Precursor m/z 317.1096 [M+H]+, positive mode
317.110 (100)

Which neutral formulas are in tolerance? C12H20N4O2S2 (-1.4 ppm), C20H16N2S (-3.5 ppm), C9H21N2O8P (-3.9 ppm), C13H23Cl2FO3 (+4.7 ppm); 32 CHNOPSFCl formulas within 5 ppm
Which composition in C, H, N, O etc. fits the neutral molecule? C12H20N4O2S2
Determine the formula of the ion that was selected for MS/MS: C12H21N4O2S2+
Identify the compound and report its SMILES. CC(C)c1nnc(N2CCN(S(=O)(=O)C3CC3)CC2)s1
Instrument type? Orbitrap ID-X
Collision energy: 20% (normalized)
